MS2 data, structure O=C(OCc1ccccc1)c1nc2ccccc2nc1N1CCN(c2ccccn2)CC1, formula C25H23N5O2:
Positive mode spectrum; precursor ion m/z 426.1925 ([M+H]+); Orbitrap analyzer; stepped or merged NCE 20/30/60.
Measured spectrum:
65.0384 : 3
91.0541 : 100
119.0603 : 5
120.0684 : 2
121.0759 : 13
125.0149 : 3
133.0759 : 4
145.0761 : 8
147.0916 : 3
170.0715 : 3
172.0870 : 5
196.0871 : 6
211.1229 : 23
262.1339 : 7
290.1401 : 22
291.1479 : 11
306.1232 : 4
318.1352 : 3
382.2022 : 29
426.1921 : 36
